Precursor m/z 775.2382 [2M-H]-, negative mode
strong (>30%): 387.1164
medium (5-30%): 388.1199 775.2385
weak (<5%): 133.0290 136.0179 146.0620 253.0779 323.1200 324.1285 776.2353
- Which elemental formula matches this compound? C20H18F2N2O4
- Output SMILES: CNC(=O)CN(Cc1ccc(C(F)F)cc1)C(=O)c1cccc2c1OC(=O)C2
- Which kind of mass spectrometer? Bruker timsTOF Pro 2
- Which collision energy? 20/40/60 eV combined
- Collision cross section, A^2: 266.4
